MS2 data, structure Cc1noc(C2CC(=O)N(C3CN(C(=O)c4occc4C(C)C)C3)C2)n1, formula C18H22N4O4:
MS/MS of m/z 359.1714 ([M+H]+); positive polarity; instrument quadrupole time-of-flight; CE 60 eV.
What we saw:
strong (>30%): 109.029 137.061 [C8H9O2+] 91.055 [C7H7+] 140.071 94.066 [C6H8N+] 109.066 [C7H9O+] 122.061 [C7H8NO+] 81.071 [C6H9+] 79.055 [C6H7+]
medium (5-30%): 77.039 [C6H5+] 119.050 [C8H7O+] 96.045 [C5H6NO+] 123.057 82.066 [C5H8N+] 83.025 [C3H3N2O+] 81.034 [C5H5O+]
